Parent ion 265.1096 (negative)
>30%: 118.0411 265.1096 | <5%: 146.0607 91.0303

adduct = [M-H]-
candidate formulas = C15H14N4O (+0.4 ppm), C7H16ClFN8 (-0.6 ppm), C12H23FOS2 (-2.1 ppm), C12H15FN4O2 (-3.9 ppm), C10H14F4N4 (+5.3 ppm); 18 CHNOPSFCl formulas within 10 ppm
formula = C15H14N4O
smiles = Cc1ccc(NC(=O)c2ccc3nncn3c2)c(C)c1
instrument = Bruker timsTOF Pro 2
collision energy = 20 eV
ccs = 165.4
